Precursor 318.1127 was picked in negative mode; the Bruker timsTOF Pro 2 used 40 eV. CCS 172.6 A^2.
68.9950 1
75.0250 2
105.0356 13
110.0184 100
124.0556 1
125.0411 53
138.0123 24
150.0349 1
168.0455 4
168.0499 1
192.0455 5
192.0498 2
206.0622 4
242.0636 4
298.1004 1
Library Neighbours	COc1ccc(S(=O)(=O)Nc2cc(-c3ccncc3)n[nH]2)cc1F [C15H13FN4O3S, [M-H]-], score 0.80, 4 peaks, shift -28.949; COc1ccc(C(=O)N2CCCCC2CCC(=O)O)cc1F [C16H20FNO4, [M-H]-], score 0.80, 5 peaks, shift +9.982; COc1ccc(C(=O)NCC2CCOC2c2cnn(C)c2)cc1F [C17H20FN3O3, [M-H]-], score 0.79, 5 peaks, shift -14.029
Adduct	[M-H]-
Neutral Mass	319.1195
Formula	C15H17F4NO2
Precursor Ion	C15H16F4NO2-
Fragments	206.0622 C11H9FNO2-, 138.0123 C7H3FO2-, 125.0411 C7H6FO-
Groups	amide; methoxy; benzene ring; trifluoromethyl; aryl fluoride
Smiles	COc1ccc(C(=O)NC2CCCC(C(F)(F)F)C2)cc1F
